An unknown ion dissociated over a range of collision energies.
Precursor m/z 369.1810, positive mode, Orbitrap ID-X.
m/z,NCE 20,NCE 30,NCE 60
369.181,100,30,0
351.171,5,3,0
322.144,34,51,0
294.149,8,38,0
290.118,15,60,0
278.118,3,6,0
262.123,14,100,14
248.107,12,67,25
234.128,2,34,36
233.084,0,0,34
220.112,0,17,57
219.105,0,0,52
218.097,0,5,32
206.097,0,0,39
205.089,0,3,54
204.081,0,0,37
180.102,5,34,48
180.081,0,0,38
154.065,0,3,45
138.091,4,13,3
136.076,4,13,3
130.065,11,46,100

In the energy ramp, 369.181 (C21H25N2O4+) starts as the base peak and 130.065 (C9H8N+) ends as it.
How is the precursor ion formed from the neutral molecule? [M+H]+. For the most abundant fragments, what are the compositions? 322.144 C20H20NO3+; 294.149 C19H20NO2+; 290.118 C19H16NO2+; 262.123 C18H16NO+; 248.107 C17H14NO+; 234.128 C17H16N+; 233.084 C16H11NO+; 220.112 C16H14N+. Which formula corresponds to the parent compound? C21H24N2O4. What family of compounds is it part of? Alkaloids and derivatives > Vobasan alkaloids. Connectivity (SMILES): CC=C1C[N+](C)([O-])C2Cc3c([nH]c4ccccc34)C(=O)CC1C2C(=O)OC.
